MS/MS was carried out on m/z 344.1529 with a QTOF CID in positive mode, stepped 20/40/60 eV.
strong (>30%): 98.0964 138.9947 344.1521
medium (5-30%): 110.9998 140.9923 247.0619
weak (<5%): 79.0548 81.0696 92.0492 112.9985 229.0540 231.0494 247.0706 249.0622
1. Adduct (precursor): [M+H]+
2. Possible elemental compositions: C19H22ClN3O (+1.4 ppm), C15H28Cl2FNO2 (-7.3 ppm), C16H22FNO6 (+7.3 ppm); 49 CHNOPSFCl formulas within 10 ppm
3. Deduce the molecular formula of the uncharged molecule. C19H22ClN3O
4. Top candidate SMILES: O=C(c1ccccc1Cl)N(Cc1ccccn1)C1CCCNCC1
